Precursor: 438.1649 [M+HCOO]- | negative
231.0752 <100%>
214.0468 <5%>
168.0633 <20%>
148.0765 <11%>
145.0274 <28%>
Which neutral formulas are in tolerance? C14H30ClF2N3O3S (+0.6 ppm), C20H22F3N3O2 (+0.7 ppm), C15H20FN9O3 (-1.6 ppm), C15H29ClN5O3P (-7.5 ppm); 98 CHNOPSFCl formulas within 10 ppm. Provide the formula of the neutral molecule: C20H22F3N3O2. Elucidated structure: CCNC(=O)c1ccc(CNC(=O)NC(C)c2ccc(C(F)(F)F)cc2)cc1. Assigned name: N-ethyl-4-[({[(1R)-1-[4-(trifluoromethyl)phenyl]ethyl]carbamoyl}amino)methyl]benzamide. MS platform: Bruker timsTOF Pro 2. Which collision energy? 40 eV. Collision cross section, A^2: 206.4.
